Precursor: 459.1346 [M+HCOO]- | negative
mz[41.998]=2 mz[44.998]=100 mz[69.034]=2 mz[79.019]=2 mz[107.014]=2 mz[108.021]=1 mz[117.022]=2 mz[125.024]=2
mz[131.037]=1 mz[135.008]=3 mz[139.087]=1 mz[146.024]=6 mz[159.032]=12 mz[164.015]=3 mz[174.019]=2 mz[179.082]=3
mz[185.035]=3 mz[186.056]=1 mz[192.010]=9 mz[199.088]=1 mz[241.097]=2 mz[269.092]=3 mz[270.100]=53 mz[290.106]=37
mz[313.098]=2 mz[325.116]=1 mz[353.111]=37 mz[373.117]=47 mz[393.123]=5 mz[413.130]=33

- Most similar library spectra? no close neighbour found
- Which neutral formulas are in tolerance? C21H28Cl2O4 (-0.2 ppm), C15H17F3N8O3 (-2.8 ppm), C17H20F6N2O3 (-3.4 ppm); 93 CHNOPSFCl formulas within 5 ppm
- What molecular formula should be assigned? C17H20F6N2O3
- Major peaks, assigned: 413.130 C17H19F6N2O3-; 393.123 C17H18F5N2O3-; 373.117 C17H17F4N2O3-; 353.111 C17H16F3N2O3-
- So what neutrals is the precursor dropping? CH2O2 (formic acid from the adduct) to 413.130
- Key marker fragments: 41.998 = cyanate
- Chemotaxonomic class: Benzenoids > Benzene and substituted derivatives > Benzoic acids and derivatives
- Which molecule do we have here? flecainide
- Structure, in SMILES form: O=C(NCC1CCCCN1)c1cc(OCC(F)(F)F)ccc1OCC(F)(F)F
- Instrument: Orbitrap ID-X, MSn scans merged into one pseudo-MS2
- Which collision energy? NCE 15/20/40/60 merged
